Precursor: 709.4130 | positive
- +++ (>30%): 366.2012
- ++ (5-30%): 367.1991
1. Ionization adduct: [2M+Na]+
2. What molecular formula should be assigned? C17H25N7O
3. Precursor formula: C34H50N14NaO2+
4. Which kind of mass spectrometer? Bruker timsTOF Pro 2
5. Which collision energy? 60 eV
6. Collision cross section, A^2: 283.9
